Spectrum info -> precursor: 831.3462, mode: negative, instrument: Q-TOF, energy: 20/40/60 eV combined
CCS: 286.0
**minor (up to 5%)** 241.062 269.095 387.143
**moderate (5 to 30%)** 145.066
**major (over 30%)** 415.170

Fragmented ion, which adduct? [2M-H]-
Monoisotopic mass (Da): 416.1770
Top-ranked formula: C22H28N2O4S
What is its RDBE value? 10
Structure, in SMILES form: CCN(CC)S(=O)(=O)c1cc(C(=O)NC2CCCc3c(O)cccc32)ccc1C
Name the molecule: 3-(diethylsulfamoyl)-N-(5-hydroxy-1,2,3,4-tetrahydronaphthalen-1-yl)-4-methylbenzamide
